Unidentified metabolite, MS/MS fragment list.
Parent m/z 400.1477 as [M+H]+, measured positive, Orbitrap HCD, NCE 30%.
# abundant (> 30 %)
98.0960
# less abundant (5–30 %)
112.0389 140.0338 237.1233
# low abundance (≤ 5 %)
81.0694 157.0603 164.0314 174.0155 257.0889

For [M+H]+ the neutral molecule weighs 400.1477 - 1.0073 = 399.1404.
5 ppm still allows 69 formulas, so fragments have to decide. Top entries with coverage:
C16H17N9O4 +0.2 ppm, 100%
C18H20F3N3O4 -0.4 ppm, 98%
C16H25N5O3S2 +1.4 ppm, 100%
C21H19F2N3O3 +2.4 ppm, 100%
Fragment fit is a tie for C18H20F3N3O4 and C16H17N9O4. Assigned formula C18H20F3N3O4 (-0.4 ppm, RDBE 9).
Fragment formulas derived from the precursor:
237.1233 C12H17N2O3+, loss of C6H4F3NO
140.0338 C6H6NO3+, loss of C12H15F3N2O
112.0389 C5H6NO2+, loss of C13H15F3N2O2
98.0960 C6H12N+, loss of C12H9F3N2O4
81.0694 C6H9+, loss of C12H12F3N3O4
Observed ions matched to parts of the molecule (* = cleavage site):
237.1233 *CC1CCN(C(=O)CN2C(=O)CCC2=O)CC1
140.0338 *C(=O)CN1C(=O)CCC1=O
112.0389 *CN1C(=O)CCC1=O
98.0960 *CC1CCN(*)CC1
Output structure c1(C(F)(F)F)cccc(OCC2CCN(C(=O)CN3C(=O)CCC3=O)CC2)n1, formula C18H20F3N3O4.
